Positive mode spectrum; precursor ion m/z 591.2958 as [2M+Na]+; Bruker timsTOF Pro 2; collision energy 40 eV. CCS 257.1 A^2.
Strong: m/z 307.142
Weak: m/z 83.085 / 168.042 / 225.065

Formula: C17H20N2O2
Fragments: 307.142 C17H20N2NaO2+
Smiles: CC(N(C)C(=O)c1cc(-c2ccccc2)on1)C1(C)CC1
